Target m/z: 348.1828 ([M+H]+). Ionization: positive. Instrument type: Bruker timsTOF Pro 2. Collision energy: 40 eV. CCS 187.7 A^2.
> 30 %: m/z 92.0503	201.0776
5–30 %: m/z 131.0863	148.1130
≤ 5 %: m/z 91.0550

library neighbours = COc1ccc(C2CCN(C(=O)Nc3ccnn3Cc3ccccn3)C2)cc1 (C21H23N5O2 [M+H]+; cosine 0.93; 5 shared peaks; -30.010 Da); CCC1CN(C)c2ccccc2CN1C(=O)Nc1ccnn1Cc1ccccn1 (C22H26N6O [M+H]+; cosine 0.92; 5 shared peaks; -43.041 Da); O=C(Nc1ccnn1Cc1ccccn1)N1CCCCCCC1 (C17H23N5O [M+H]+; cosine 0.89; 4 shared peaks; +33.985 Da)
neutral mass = 347.1746
candidate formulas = C20H21N5O (+2.6 ppm), C17H31ClNO2P (-7.4 ppm), C12H28F2N3O4P (-8.7 ppm), C14H26ClN5O3 (+8.9 ppm); 38 CHNOPSFCl formulas within 10 ppm
formula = C20H21N5O
fragments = 201.0776 C10H9N4O+, 148.1130 C10H14N+, 131.0863 C10H11+, 92.0503 C6H6N+, 91.0550 C7H7+
diagnostic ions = 91.0550 = benzyl/tropylium
smiles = O=C(Nc1ccnn1Cc1ccccn1)N1CCC(c2ccccc2)C1
